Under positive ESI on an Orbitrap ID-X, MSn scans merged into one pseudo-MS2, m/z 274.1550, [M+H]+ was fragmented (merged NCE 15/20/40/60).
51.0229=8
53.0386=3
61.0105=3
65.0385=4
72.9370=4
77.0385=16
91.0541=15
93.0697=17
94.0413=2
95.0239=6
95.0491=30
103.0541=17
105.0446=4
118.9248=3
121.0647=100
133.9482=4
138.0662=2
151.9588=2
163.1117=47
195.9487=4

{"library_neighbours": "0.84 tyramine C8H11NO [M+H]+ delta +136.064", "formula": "C15H19N3O2", "fragments": "163.1117 C11H15O+, 121.0647 C8H9O+, 95.0491 C6H7O+", "diagnostic_ions": "91.0541 = benzyl/tropylium; 77.0385 = phenyl", "smiles": "CC(C)Oc1ccc(C(C)NC(=O)c2cn[nH]c2)cc1"}
